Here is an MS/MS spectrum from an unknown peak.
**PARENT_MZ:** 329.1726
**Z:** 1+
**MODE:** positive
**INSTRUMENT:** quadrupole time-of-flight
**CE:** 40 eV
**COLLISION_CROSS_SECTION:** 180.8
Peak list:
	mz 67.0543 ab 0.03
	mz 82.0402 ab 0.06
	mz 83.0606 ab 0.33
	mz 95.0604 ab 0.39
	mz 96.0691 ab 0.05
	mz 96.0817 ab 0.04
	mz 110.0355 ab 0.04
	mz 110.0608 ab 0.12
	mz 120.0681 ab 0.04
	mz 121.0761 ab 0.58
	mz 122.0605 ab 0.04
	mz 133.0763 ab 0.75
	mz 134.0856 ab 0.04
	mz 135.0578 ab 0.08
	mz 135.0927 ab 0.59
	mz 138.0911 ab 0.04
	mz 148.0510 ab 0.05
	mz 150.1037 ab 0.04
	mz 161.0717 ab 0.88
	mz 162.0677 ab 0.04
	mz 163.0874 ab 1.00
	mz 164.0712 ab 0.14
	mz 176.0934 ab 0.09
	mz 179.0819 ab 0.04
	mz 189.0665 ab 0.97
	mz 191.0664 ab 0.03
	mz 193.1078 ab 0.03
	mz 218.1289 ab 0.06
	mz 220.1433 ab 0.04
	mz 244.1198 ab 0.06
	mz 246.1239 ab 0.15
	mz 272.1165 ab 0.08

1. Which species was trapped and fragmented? [M+H]+
2. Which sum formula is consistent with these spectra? C16H20N6O2
3. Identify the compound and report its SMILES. Cn1ccnc1C1C(C(=O)Nc2cn[nH]c2)CCC(=O)N1C1CC1
4. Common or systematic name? (2S,3S)-1-cyclopropyl-2-(1-methyl-1H-imidazol-2-yl)-6-oxo-N-(1H-pyrazol-4-yl)piperidine-3-carboxamide
